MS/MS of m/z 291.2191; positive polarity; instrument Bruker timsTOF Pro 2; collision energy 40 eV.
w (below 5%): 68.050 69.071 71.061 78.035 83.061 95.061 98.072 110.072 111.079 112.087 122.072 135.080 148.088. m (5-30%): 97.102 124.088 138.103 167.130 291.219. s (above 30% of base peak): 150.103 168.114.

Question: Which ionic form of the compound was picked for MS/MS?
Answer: [M+H]+
Question: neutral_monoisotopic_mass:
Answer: 290.2107
Question: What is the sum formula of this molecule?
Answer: C16H26N4O
Question: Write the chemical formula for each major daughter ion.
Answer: 150.103 C8H12N3+; 124.088 C6H10N3+; 97.102 C7H13+
Question: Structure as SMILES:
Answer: CCc1nc2n(n1)CC(NC(=O)C1CCCCC1C)CC2
